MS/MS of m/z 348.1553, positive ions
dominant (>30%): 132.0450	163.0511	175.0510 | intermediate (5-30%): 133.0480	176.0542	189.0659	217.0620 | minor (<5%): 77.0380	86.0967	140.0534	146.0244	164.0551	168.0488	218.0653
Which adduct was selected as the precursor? [M+H]+. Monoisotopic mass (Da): 347.1481. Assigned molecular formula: C17H21N3O5. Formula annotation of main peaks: 217.0620 C11H9N2O3+, 175.0510 C9H7N2O2+, 163.0511 C8H7N2O2+. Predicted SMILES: CCCCC(NC(=O)CCn1c(=O)[nH]c(=O)c2ccccc21)C(=O)O. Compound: 2-[3-(2,4-dioxo-1,2,3,4-tetrahydroquinazolin-1-yl)propanamido]hexanoic acid. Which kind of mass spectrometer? Bruker timsTOF Pro 2. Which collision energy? 40 eV. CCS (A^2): 186.3.
